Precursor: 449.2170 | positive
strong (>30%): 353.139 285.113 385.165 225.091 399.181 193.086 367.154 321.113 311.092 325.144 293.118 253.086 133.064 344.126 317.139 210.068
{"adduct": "[M+H]+", "candidate_formulas": "C24H32O8 (0.0 ppm), C21H32F3N2O3P (-1.2 ppm), C19H35F3O6S (-2.1 ppm), C14H29F4N8O2P (+2.2 ppm), C18H37ClO10 (+4.9 ppm); 81 CHNOPSFCl formulas within 5 ppm", "formula": "C24H32O8", "fragments": "399.181 C23H27O6+, 385.165 C22H25O6+, 367.154 C22H23O5+, 353.139 C21H21O5+, 325.144 C20H21O4+, 285.113 C17H17O4+, 193.086 C11H13O3+, 133.064 C9H9O+", "np_class": "Shikimates and Phenylpropanoids / Lignans / Neolignans", "name": "Asatone", "smiles": "C=CCC1=CC2(OC)C(=O)C(OC)(OC)C1C1C(OC)(OC)C(=O)C(OC)=CC12CC=C", "main_genus": "Asarum", "instrument": "Orbitrap ID-X, MSn scans merged into one pseudo-MS2", "collision_energy": "stepped or merged NCE 15/20/40/60"}
